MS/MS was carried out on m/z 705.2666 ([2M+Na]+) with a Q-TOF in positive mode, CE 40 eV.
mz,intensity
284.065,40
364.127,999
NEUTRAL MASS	341.1376
FORMULA	C18H19N3O4
PRECURSOR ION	C36H38N6NaO8+
FRAGMENTS	364.127 C18H19N3NaO4+, 284.065 C12H11N3NaO4+
GROUPS	ester, benzene ring
NAME	(cyclopent-3-en-1-yl)methyl 1-(2,3-dihydro-1,4-benzodioxin-6-yl)-5-methyl-1H-1,2,3-triazole-4-carboxylate
SMILES	Cc1c(C(=O)OCC2CC=CC2)nnn1-c1ccc2c(c1)OCCO2
